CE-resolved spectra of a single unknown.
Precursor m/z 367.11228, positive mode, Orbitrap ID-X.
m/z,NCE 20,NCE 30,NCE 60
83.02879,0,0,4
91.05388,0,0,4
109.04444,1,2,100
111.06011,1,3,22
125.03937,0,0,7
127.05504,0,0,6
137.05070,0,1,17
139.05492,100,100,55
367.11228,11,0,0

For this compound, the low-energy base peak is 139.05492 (C8H8FO+) and the high-energy base peak is 109.04444 (C7H6F+).
Adduct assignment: [M+H]+
Main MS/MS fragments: 139.05492 C8H8FO+; 111.06011 C7H8F+; 109.04444 C7H6F+
Neutral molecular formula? C17H19FN2O4S
Putative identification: 1-[(3-FLUORO-4-METHOXYPHENYL)METHYL]-3-(PYRROLIDINE-1-SULFONYL)-1,2-DIHYDROPYRIDIN-2-ONE
Structure, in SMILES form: c1cc(OC)c(F)cc1Cn1cccc(S(=O)(=O)N2CCCC2)c1=O
